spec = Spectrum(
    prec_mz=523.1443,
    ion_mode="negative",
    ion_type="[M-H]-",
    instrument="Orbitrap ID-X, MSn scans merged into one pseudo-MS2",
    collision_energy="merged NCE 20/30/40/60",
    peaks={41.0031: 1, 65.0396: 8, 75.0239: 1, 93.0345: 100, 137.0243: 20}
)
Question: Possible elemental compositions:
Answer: C21H20N10O7 (-0.1 ppm), C14H28ClF6N6O4P (+2.6 ppm), C24H28O13 (-2.7 ppm), C18H25F4N8O2PS (+4.0 ppm), C18H34FO12PS (+4.4 ppm); 280 CHNOPSFCl formulas within 5 ppm
Question: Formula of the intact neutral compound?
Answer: C24H28O13
Question: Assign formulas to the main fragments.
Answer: 137.0243 C7H5O3-; 93.0345 C6H5O-; 65.0396 C5H5-
Question: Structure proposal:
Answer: O=C(OCC1(O)COC(OC2C(Oc3ccc(O)cc3)OC(CO)C(O)C2O)C1O)c1ccc(O)cc1
Question: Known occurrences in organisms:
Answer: Myrsine seguinii
